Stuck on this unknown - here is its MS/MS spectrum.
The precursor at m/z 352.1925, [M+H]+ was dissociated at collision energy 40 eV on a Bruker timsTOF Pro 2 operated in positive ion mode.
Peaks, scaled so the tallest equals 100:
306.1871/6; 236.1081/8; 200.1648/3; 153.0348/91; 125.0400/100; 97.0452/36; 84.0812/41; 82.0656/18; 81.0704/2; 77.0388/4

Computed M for [M+H]+: 352.1925 - 1.0073 = 351.1852
Searched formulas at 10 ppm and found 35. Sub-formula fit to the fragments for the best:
C19H26FNO4 +1.8 ppm, 100%
C19H27ClFN3 -7.2 ppm, 99%
C15H22FN7O2 +9.5 ppm, 100%
Coverage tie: C19H26FNO4 and C15H22FN7O2. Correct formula C19H26FNO4, mass error +1.8 ppm, RDBE 7.
Key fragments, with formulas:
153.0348 C8H6FO2+, loss of C11H21NO2
125.0400 C7H6FO+, loss of C12H21NO3
97.0452 C6H6F+, loss of C13H21NO4
84.0812 C5H10N+, loss of C14H17FO4; tetrahydropyridinium (piperidine type)
82.0656 C5H8N+, loss of C14H19FO4
Structure: O=C(O)C(c1ccc(F)cc1)N1CCC(OCC2CCCCO2)CC1 (C19H26FNO4).
